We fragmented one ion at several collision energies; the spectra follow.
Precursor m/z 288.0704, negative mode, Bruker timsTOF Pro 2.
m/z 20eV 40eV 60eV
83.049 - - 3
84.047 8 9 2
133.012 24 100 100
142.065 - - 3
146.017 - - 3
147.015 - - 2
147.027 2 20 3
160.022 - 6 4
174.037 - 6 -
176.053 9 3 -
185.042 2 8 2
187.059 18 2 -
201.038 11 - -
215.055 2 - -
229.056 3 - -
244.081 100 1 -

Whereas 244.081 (C14H14NOS-) is the most intense fragment under gentle conditions, 133.012 (C8H5S-) prevails under harsh ones.
Which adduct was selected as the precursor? [M-H]-
Determine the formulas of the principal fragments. 244.081 C14H14NOS-, 201.038 C12H9OS-, 147.027 C9H7S-, 133.012 C8H5S-
What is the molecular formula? C15H15NO3S
Which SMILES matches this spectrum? CN(Cc1csc2ccccc12)C(=O)C1(C(=O)O)CC1
